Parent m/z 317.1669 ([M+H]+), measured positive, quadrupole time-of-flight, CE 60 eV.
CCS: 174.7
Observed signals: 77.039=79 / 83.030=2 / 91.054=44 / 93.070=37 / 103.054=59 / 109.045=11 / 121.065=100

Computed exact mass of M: 316.1587. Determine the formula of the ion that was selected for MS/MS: C18H22FN2O2+. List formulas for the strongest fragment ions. 121.065 C8H9O+, 109.045 C7H6F+, 103.054 C8H7+, 93.070 C7H9+, 91.054 C7H7+, 77.039 C6H5+. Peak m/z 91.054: C7H7+. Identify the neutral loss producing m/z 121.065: C10H13FN2O. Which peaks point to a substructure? 109.045 = fluorobenzyl; 91.054 = benzyl/tropylium; 77.039 = phenyl. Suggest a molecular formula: C18H21FN2O2. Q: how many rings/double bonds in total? 9. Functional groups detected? urea; benzene ring; aryl fluoride. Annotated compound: 3-[1-(4-ethoxyphenyl)ethyl]-1-[(2-fluorophenyl)methyl]urea. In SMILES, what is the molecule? C(NC(=O)NC(C)c1ccc(OCC)cc1)c1ccccc1F.
